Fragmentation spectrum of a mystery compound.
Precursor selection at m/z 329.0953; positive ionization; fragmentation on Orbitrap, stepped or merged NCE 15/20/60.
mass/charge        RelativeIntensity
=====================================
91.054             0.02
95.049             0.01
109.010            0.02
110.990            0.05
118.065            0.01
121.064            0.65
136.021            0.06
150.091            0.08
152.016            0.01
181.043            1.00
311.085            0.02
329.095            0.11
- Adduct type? [M+H]+
- Elemental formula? C17H16N2O3S
- Best-matching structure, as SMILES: n1oc(-c2cccs2)cc1CNC(=O)Cc1ccc(OC)cc1
